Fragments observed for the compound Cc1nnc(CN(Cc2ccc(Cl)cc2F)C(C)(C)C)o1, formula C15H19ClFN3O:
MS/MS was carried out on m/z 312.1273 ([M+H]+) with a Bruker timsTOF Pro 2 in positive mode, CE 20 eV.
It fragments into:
85.0398:12 143.0062:29 172.0330:100 227.0382:4 228.0954:28 256.0652:37
